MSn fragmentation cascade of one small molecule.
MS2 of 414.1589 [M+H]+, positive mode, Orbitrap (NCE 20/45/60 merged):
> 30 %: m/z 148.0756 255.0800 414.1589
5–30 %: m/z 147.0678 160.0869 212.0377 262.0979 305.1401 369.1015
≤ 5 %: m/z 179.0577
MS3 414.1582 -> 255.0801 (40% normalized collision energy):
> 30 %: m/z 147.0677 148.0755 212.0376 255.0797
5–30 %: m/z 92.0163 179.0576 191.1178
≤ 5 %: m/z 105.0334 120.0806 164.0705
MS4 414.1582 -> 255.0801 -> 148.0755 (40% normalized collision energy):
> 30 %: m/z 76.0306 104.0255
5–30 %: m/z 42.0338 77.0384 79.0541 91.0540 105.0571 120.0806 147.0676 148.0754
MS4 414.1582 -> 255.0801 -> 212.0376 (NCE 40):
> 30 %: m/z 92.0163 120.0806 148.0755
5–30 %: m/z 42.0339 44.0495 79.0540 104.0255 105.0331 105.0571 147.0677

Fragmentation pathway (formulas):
C20H24N5O3S+ -(C9H9N3)-> C11H15N2O3S+ -(C2H5NO2S)-> C9H10NO+
C20H24N5O3S+ -(C9H9N3)-> C11H15N2O3S+ -(C2H5N)-> C9H10NO3S+
Determine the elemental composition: C20H23N5O3S
Which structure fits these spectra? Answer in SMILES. Cc1cc(-c2cccnc2)nn1CCNC(=O)c1ccc(S(=O)(=O)N(C)C)cc1
